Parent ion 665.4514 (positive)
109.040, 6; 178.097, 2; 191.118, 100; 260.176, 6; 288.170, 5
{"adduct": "[2M+H]+", "formula": "C18H28N4O2", "smiles": "Cc1c(C(=O)N2CCCC2C(=O)N(C)C)cnn1C1CCCCC1", "instrument": "Bruker timsTOF Pro 2", "collision_energy": "60 eV", "ccs": "260.5"}
